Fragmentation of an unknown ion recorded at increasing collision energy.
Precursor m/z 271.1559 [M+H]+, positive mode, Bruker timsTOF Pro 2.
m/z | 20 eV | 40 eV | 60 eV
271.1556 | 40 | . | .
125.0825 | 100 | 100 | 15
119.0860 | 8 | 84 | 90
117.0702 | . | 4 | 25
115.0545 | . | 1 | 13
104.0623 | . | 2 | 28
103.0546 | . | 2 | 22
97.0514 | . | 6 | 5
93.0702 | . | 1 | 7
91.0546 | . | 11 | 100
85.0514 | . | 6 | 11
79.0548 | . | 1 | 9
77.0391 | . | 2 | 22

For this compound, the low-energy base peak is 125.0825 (C5H9N4+) and the high-energy base peak is 91.0546 (C7H7+).
FRAGMENTS: 125.0825 C5H9N4+; 119.0860 C9H11+; 117.0702 C9H9+; 115.0545 C9H7+; 104.0623 C8H8+; 103.0546 C8H7+; 91.0546 C7H7+; 85.0514 C2H5N4+
FORMULA: C15H18N4O
SMILES: n1ncn(C2CC2)c1NC(=O)Cc1cc(C)ccc1C
